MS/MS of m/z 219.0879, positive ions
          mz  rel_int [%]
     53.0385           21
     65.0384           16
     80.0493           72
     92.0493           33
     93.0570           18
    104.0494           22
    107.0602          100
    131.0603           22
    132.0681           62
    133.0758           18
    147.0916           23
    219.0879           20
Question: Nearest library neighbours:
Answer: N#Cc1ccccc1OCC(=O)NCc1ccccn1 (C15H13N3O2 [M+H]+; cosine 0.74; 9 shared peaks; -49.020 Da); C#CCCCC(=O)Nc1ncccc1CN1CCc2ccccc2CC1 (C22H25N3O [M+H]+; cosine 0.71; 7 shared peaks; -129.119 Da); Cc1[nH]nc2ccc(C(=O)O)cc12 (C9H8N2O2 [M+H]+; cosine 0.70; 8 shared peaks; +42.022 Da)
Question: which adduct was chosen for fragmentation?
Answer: [M+H]+
Question: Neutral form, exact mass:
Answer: 218.0804
Question: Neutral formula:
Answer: C10H10N4O2
Question: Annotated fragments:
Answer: 93.0570 C6H7N+, 92.0493 C6H6N+, 80.0493 C5H6N+
Question: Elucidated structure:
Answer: Cc1c(C(=O)O)nnn1Cc1ccncc1
Question: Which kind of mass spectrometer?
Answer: Orbitrap ID-X, MSn scans merged into one pseudo-MS2
Question: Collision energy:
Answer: stepped or merged NCE 20/30/40/60
